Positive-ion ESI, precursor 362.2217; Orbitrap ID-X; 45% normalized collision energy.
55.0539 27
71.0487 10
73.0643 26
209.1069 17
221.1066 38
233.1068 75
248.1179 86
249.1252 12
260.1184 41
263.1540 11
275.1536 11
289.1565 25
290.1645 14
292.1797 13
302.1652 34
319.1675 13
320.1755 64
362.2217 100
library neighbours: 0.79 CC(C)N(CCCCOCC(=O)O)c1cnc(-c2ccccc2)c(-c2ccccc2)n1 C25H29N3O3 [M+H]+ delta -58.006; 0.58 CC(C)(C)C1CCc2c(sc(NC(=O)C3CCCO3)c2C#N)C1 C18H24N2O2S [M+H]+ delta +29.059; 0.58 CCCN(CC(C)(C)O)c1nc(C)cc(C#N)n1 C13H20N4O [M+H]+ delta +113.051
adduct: [M+H]+
formula: C23H27N3O
smiles: CC(C)N(CCCCO)c1cnc(-c2ccccc2)c(-c2ccccc2)n1
